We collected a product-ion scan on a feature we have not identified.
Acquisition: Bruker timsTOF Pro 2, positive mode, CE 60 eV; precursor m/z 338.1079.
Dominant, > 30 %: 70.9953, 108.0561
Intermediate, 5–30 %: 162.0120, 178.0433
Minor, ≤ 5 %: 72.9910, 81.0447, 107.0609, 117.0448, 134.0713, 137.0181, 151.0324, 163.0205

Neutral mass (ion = [M+H]+): 338.1079 - 1.0073 = 337.1006 Da.
Only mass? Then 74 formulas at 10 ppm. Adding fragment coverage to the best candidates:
C12H18F2N3O4P +1.0 ppm, 100%
C11H14F3N5O4 +2.5 ppm, 100%
C17H15N5OS +2.6 ppm, 98%
No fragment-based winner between C17H15N5OS and C11H14F3N5O4; C17H15N5OS is assigned (+2.6 ppm, RDBE 13).
Fragment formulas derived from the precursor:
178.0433 C8H8N3S+, loss of C9H8N2O
162.0120 C7H4N3S+, loss of C10H12N2O
Everything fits Cc1ccc2ncn(Cc3csc(-c4cnn(C)c4)n3)c(=O)c2c1, a C17H15N5OS molecule.
